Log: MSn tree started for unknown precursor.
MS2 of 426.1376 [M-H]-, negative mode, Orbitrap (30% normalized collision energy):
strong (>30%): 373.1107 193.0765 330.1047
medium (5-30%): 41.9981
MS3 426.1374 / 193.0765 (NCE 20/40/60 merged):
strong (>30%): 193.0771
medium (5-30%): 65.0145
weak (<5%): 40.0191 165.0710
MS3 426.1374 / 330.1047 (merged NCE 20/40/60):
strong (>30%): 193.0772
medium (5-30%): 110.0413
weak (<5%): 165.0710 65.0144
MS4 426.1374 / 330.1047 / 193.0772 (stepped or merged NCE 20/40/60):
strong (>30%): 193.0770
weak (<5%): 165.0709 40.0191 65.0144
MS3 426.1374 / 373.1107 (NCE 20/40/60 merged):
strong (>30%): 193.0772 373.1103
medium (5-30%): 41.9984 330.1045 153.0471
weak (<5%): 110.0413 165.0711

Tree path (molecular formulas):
C24H17FN5O2-, minus C11H8FN3O2 gives C13H9N2-
C24H17FN5O2-, minus C4H4N2O gives C20H13FN3O-, minus C7H4FNO gives C13H9N2-
C24H17FN5O2-, minus C3H3N gives C21H14FN4O2-
Q: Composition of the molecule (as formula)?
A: C24H18FN5O2
Q: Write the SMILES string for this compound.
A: N#CCCn1cc(C(=O)Nc2ccc(F)c(C(N)=O)c2)c(-c2cccc3ccccc23)n1
